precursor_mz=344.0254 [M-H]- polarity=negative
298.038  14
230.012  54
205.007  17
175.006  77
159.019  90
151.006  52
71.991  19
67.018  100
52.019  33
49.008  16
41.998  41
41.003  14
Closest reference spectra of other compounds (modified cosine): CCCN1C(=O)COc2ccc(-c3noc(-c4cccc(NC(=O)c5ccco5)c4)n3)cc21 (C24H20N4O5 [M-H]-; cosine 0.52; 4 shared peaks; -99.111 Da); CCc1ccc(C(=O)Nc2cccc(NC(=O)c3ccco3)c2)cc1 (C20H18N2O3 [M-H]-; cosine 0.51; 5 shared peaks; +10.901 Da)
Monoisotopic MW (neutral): 345.0339
Possible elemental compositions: C8H11Cl2F2N7O2 (+2.2 ppm), C12H2F3N9O (-2.2 ppm), C10H17Cl2N3O4S (+2.9 ppm), C9H11F3N3O6P (-3.1 ppm), C16H12ClN3O2S (-3.5 ppm); 52 CHNOPSFCl formulas within 5 ppm
Provide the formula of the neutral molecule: C16H12ClN3O2S
Structure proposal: O=C(Nc1c2c(nn1-c1cccc(Cl)c1)CSC2)c1ccco1
Which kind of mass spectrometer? Orbitrap ID-X
Energy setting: NCE 60
